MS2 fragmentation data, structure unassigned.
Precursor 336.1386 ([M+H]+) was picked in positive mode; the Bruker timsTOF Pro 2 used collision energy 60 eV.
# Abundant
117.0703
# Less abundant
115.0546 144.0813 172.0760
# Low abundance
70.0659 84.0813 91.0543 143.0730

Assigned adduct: [M+H]+. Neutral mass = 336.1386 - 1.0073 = 335.1313 Da.
Of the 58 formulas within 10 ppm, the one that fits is C16H21N3O3S (+2.9 ppm, RDBE 8).
Annotated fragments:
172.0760 C11H10NO+, loss of C5H12N2O2S
144.0813 C10H10N+, loss of C6H12N2O3S
115.0546 C9H7+, loss of C7H15N3O3S
Suggested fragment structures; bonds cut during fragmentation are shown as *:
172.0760 *C(=O)c1cc2c(C)c(C)ccc2[nH]1
144.0813 *c1cc2c(C)c(C)ccc2[nH]1
Answer: [1-(4,5-dimethyl-1H-indole-2-carbonyl)pyrrolidin-2-yl]methanesulfonamide; C16H21N3O3S; Cc1ccc2[nH]c(C(=O)N3CCCC3CS(N)(=O)=O)cc2c1C
